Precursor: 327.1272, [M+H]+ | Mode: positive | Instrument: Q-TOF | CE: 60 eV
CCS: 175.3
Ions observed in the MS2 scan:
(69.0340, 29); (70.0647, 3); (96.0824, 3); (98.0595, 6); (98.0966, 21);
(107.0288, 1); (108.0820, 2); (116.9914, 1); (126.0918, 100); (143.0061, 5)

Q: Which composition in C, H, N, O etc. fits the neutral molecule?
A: C16H20ClFN2O2
Q: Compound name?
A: N-[(4-chloro-3-fluorophenyl)methyl]-N-methyl-2-(2-oxopyrrolidin-1-yl)butanamide
Q: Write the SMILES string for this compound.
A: CCC(C(=O)N(C)Cc1ccc(Cl)c(F)c1)N1CCCC1=O
